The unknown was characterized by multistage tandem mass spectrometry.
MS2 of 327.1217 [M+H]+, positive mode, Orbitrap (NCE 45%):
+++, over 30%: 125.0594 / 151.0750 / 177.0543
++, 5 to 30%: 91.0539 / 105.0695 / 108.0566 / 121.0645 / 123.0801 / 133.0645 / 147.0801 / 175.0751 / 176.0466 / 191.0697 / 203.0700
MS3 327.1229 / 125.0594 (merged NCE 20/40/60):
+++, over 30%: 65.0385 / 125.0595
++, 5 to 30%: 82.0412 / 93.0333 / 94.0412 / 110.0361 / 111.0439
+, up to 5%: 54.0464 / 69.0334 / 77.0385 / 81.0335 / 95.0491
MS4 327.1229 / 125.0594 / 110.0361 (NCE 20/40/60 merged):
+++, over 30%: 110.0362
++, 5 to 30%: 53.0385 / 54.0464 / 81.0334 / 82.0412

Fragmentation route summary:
C19H19O5+, minus C12H10O3 gives C7H9O2+, minus CH3 gives C6H6O2+
Elemental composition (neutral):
C19H18O5
Can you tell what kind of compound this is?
Phenylpropanoids and polyketides / Coumarins and derivatives
Structure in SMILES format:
COc1cccc(OCCOc2ccc3c(C)cc(=O)oc3c2)c1
